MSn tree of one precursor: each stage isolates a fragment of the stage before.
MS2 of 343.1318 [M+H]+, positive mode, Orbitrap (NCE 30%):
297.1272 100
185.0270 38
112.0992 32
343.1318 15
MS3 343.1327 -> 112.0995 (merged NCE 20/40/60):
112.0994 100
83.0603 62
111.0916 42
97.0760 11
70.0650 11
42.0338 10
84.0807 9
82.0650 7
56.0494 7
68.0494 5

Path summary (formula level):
C15H23N2O5S+ -(C9H11O5S)-> C6H12N2+
{"formula": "C15H22N2O5S", "smiles": "COc1ccc(S(=O)(=O)N2CCCN(CC(=O)O)CC2)cc1C"}
